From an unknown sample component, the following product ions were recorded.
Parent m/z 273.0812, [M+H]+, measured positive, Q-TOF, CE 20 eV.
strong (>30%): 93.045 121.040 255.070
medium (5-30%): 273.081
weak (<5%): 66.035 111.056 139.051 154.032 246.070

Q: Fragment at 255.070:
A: C13H11N4S+
Q: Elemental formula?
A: C13H12N4OS
Q: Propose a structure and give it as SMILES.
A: Cc1cnc(C(=O)Nc2sc(C)c(C)c2C#N)cn1
